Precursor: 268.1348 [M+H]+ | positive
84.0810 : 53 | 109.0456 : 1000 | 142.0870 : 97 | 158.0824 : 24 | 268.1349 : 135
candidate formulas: C14H18FNO3 (+1.7 ppm), C11H23Cl2N3 (+2.3 ppm), C11H19F2NO4 (-2.6 ppm), C8H19FN5O2P (+5.6 ppm), C14H21NO2S (-6.6 ppm); 16 CHNOPSFCl formulas within 10 ppm
formula: C14H18FNO3
fragments: 142.0870 C7H12NO2+, 109.0456 C7H6F+, 84.0810 C5H10N+
diagnostic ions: 109.0456 = fluorobenzyl; 84.0810 = tetrahydropyridinium (piperidine type)
smiles: C1(OCc2ccccc2F)CCCN(C(=O)CO)C1
instrument: Bruker timsTOF Pro 2
collision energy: 20 eV
ccs: 156.1
